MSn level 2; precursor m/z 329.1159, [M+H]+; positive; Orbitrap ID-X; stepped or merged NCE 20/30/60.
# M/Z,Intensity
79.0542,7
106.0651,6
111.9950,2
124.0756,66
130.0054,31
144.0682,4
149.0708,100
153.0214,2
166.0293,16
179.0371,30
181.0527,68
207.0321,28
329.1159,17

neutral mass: 328.1091
candidate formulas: C17H17ClN4O (-1.4 ppm), C12H14F2N6O3 (-2.8 ppm), C14H17F5O3 (-3.5 ppm); 34 CHNOPSFCl formulas within 5 ppm
formula: C17H17ClN4O
precursor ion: C17H18ClN4O+
fragments: 181.0527 C9H10ClN2+, 179.0371 C9H8ClN2+, 149.0708 C8H9N2O+
smiles: CCc1nc2ccc(Cl)cn2c1C(=O)NCc1cc(C)ccn1
